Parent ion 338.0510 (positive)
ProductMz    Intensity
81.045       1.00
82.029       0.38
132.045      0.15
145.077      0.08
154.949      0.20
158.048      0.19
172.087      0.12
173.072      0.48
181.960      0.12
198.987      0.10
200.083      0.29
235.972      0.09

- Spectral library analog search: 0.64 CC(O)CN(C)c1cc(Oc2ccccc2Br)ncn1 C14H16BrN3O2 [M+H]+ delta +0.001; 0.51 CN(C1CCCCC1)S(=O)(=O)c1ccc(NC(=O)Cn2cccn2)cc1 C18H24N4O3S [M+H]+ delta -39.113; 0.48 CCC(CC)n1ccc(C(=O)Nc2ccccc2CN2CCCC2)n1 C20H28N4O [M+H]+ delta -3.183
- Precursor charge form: [M+H]+
- Formula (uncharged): C14H16BrN3O2
- Product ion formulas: 200.083 C11H10N3O+; 173.072 C10H9N2O+; 81.045 C4H5N2+
- Structure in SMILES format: c1nc(Oc2ccccc2Br)cc(N(C)C(C)CO)n1
- Instrument: Bruker timsTOF Pro 2
- Which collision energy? 60 eV
- CCS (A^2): 167.8
